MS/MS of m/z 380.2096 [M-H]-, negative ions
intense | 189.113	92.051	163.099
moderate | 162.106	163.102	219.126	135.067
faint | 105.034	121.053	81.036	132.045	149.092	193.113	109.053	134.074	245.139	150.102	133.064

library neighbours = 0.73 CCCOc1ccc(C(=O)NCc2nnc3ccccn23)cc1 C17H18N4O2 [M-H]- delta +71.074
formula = C21H27N5O2
fragments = 219.126 C11H15N4O-, 189.113 C10H13N4-, 163.102 C10H13NO-, 163.099 C8H11N4-, 92.051 C6H6N-
smiles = c1c(N2CCCC(C(=O)Nc3ccccc3)C2)ncnc1N1CCCC1CO
instrument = Bruker timsTOF Pro 2
collision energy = 60 eV
ccs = 190.3
